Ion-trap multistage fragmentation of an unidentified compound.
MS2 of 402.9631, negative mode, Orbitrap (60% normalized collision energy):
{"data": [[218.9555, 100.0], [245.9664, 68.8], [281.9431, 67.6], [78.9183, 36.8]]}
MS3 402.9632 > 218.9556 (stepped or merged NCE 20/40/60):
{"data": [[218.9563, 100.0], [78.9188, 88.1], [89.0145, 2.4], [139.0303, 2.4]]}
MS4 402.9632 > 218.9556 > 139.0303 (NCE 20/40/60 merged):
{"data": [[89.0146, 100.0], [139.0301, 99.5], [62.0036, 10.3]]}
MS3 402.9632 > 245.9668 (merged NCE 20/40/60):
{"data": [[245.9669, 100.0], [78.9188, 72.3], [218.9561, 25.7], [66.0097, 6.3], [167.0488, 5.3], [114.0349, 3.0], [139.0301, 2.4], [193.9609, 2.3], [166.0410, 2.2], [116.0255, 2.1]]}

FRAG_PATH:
C13H13BrClN4O2S- -(C3H8ClNO2S)-> C10H5BrN3-
ADDUCT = [M-H]-
FORMULA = C13H14BrClN4O2S
SMILES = CCCNS(=O)(=O)Nc1ncnc(Cl)c1-c1ccc(Br)cc1
